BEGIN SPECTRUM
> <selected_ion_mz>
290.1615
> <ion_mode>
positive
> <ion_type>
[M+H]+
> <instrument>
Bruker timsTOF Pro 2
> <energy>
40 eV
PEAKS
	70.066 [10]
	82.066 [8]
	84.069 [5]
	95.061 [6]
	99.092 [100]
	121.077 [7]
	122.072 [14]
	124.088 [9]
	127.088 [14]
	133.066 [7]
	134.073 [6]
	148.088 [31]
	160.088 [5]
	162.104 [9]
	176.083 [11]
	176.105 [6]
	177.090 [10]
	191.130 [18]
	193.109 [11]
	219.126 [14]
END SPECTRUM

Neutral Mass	289.1539
Precursor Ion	C14H20N5O2+
Fragments	191.130 C10H15N4+; 148.088 C8H10N3+; 99.092 C5H11N2+
Formula	C14H19N5O2
Rdbe	8
Groups	lactam, tertiary amine, piperazine, pyrazole
Smiles	Cc1c(-c2cc(CN3CCNC(=O)C3C)on2)cnn1C
